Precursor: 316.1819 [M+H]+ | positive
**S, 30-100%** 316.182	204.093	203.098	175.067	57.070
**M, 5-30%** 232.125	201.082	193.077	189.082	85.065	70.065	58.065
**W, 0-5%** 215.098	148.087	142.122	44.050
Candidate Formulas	C18H22FN3O (-0.2 ppm), C21H21N3 (+3.4 ppm), C15H23F2N3O2 (-3.8 ppm); 10 CHNOPSFCl formulas within 5 ppm
Formula	C18H22FN3O
Precursor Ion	C18H23FN3O+
Fragments	232.125 C13H15FN3+; 204.093 C11H11FN3+; 203.098 C12H12FN2+; 189.082 C11H10FN2+; 175.067 C10H8FN2+; 85.065 C5H9O+; 70.065 C4H8N+; 57.070 C4H9+
Diagnostic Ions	57.070 = butyl cation
Rdbe	9
Smiles	C(CC)CC(=O)N1CCCn2nc(-c3ccc(F)cc3)cc2C1
Name	1-[2-(4-FLUOROPHENYL)-4H,5H,6H,7H,8H-PYRAZOLO[1,5-A][1,4]DIAZEPIN-5-YL]PENTAN-1-ONE
Instrument	Orbitrap ID-X
Collision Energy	NCE 45%
